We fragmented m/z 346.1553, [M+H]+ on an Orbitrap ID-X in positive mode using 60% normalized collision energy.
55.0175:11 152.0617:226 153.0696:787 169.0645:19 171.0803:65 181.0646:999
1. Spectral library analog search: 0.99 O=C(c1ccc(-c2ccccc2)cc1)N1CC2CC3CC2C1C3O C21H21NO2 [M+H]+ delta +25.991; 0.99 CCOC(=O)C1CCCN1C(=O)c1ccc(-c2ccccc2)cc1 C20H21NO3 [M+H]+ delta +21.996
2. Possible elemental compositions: C15H24ClF4NO (-0.7 ppm), C21H19N3O2 (+0.9 ppm), C20H24ClNO2 (-4.4 ppm); 30 CHNOPSFCl formulas within 5 ppm
3. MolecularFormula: C21H19N3O2
4. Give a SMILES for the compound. O=C(c1ccc(-c2ccccc2)cc1)N1CC(c2nc(C3CC3)no2)C1
